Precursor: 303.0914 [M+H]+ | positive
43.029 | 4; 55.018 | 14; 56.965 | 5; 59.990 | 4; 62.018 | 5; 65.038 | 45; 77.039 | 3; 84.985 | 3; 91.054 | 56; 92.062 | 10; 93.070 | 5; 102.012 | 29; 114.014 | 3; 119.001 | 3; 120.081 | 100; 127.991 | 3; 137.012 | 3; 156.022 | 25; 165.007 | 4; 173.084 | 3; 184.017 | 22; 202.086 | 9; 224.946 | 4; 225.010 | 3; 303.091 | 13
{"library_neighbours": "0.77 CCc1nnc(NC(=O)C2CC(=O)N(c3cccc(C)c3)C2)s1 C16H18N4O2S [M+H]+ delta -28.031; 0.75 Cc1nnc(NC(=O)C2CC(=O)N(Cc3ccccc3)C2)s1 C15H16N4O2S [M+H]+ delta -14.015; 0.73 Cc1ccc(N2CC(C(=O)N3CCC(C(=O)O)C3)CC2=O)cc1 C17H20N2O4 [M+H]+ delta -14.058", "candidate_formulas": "C14H14N4O2S (+1.2 ppm), C9H9F3N8O (-3.4 ppm), C12H21Cl2FO3 (-3.5 ppm); 26 CHNOPSFCl formulas within 5 ppm", "formula": "C14H14N4O2S", "groups": "amide; lactam; benzene ring", "smiles": "Cc1ccc(N2CC(C(=O)Nc3nncs3)CC2=O)cc1", "instrument": "Orbitrap ID-X, MSn scans merged into one pseudo-MS2", "collision_energy": "NCE 15/20/40/60 merged"}
